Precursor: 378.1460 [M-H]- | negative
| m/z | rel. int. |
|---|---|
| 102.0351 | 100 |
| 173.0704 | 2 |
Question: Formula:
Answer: C21H21N3O4
Question: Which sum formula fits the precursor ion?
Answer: C21H20N3O4-
Question: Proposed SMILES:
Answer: c1cc(C)cc(NC(=O)COC(=O)c2nn(CC)c(=O)c3ccccc23)c1C
Question: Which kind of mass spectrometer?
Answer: Bruker timsTOF Pro 2
Question: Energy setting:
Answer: 60 eV
Question: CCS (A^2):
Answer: 196.6
